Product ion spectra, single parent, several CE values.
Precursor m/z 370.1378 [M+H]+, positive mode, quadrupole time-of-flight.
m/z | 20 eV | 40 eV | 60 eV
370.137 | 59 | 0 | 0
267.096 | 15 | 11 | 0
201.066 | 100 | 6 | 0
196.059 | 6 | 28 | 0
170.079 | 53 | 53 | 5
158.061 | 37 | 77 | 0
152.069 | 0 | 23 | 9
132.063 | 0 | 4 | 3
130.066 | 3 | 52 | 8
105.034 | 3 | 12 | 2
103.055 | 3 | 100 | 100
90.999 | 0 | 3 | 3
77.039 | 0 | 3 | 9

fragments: 196.059 C7H9F3NO2+, 170.079 C6H11F3NO+, 158.061 C7H9FNO2+, 152.069 C6H9F3N+, 130.066 C9H8N+
formula: C17H18F3N3O3
smiles: C1(C(F)(F)F)CN(C(=O)NCc2coc(-c3ccccc3)n2)CC1CO
